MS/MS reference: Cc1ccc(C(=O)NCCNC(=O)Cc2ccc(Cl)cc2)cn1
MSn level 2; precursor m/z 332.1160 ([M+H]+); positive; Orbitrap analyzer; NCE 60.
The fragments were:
44.049 | 4 [C2H6N+]; 65.038 | 7; 92.049 | 55 [C6H6N+]; 110.060 | 22; 120.044 | 100 [C7H6NO+]
125.015 | 24 [C7H6Cl+]; 137.071 | 4 [C7H9N2O+]; 163.086 | 44 [C9H11N2O+]; 195.068 | 4 [C10H12ClN2+]; 196.052 | 4 [C10H11ClNO+]
